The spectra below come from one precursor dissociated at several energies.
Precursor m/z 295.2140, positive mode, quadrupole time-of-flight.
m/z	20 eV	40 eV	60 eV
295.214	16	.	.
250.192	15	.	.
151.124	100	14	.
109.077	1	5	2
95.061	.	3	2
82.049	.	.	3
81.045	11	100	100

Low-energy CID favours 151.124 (C9H15N2+), whereas high-energy CID favours 81.045 (C4H5N2+).
{"adduct": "[M+H]+", "fragments": "250.192 C14H24N3O+; 151.124 C9H15N2+; 81.045 C4H5N2+", "formula": "C15H26N4O2", "smiles": "CCC(CC)n1ccc(CN2CCOC(C)C2C(N)=O)n1", "name": "(2R,3S)-2-methyl-4-{[1-(pentan-3-yl)-1H-pyrazol-3-yl]methyl}morpholine-3-carboxamide"}
